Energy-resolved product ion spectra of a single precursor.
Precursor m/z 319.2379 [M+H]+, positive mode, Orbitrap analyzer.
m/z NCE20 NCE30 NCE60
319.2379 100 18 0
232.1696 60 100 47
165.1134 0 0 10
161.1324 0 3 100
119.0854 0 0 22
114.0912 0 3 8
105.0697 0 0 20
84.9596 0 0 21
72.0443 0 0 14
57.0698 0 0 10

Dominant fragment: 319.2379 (C19H31N2O2+) at low energy, 161.1324 (C12H17+) at high energy.
Fragment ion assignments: 232.1696 C15H22NO+, 161.1324 C12H17+, 119.0854 C9H11+, 105.0697 C8H9+, 72.0443 C3H6NO+, 57.0698 C4H9+
Molecular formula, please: C19H30N2O2
Proposed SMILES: CC(C)Cc1ccc(C(C)C(=O)NCCN2CCOCC2)cc1
Proposed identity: 2-[4-(2-methylpropyl)phenyl]-N-[2-(morpholin-4-yl)ethyl]propanamide
